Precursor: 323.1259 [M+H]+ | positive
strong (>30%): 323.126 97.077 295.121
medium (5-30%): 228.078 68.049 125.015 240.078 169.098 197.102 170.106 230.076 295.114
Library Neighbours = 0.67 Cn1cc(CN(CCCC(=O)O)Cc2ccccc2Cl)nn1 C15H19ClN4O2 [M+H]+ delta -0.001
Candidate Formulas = C10H20Cl2N8 (-0.5 ppm), C14H27O2PS2 (-1.2 ppm), C15H19ClN4O2 (-3.2 ppm), C12H22ClF3O4 (+8.5 ppm); 62 CHNOPSFCl formulas within 10 ppm
Formula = C15H19ClN4O2
Diagnostic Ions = 125.015 = chlorobenzyl
Smiles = Cn1cc(CN(CCCC(=O)O)Cc2cccc(Cl)c2)nn1
Instrument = Bruker timsTOF Pro 2
Collision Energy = 20 eV
Ccs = 171.6
